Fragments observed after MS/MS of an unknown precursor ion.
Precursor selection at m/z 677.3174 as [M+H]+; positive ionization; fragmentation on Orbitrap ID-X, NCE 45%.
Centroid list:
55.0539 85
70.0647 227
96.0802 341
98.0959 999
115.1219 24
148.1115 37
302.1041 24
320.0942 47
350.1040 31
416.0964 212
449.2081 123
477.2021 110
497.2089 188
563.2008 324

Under [M+H]+, neutral M equals 677.3174 - 1.0073 = 676.3101 Da.
Entry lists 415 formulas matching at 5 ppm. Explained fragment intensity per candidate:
C38H49N2O5PS +0.2 ppm, 99%
C30H45N8O8P +0.5 ppm, 94%
C35H39F3N8O3 +0.6 ppm, 99%
Tie-break: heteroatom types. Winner C35H39F3N8O3 (+0.6 ppm, RDBE 19); runner-up C38H49N2O5PS needs more element kinds.
Major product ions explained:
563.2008 C29H26F3N6O3+, loss of C6H14N2
416.0964 C19H13F3N5O3+, loss of C16H27N3
98.0959 C6H12N+, loss of C29H28F3N7O3
96.0802 C6H10N+, loss of C29H30F3N7O3
70.0647 C4H8N+, loss of C31H32F3N7O3
Product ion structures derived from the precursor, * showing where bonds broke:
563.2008 *C(=O)c1ccc(Nc2ncc3c(n2)-c2c(c(C(=O)Nc4c(CC)cccc4CC)nn2C)CC3)c(OC(F)(F)F)c1
416.0964 *C(=O)c1ccc(Nc2ncc3c(n2)-c2c(c(C(*)=O)nn2C)CC3)c(OC(F)(F)F)c1
98.0959 *C1CCN(C)CC1
96.0802 *C1CCN(C)CC1
Confirmed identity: NMS-P715, C35H39F3N8O3, CCc1cccc(CC)c1NC(=O)c1nn(C)c2c1CCc1cnc(Nc3ccc(C(=O)NC4CCN(C)CC4)cc3OC(F)(F)F)nc1-2
Be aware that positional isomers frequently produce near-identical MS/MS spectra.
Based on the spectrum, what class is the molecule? Benzene and substituted derivatives / Anilides
